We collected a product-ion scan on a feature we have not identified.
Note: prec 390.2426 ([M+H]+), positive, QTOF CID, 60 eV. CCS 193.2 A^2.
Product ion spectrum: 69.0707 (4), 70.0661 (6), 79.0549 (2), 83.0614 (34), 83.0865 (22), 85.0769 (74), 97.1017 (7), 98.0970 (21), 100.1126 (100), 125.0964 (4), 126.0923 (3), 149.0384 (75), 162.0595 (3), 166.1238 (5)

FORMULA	C18H35N3O4S
SMILES	CC(C)(C)CC(O)CC(=O)N1CCN(S(=O)(=O)N2CCCCCC2)CC1
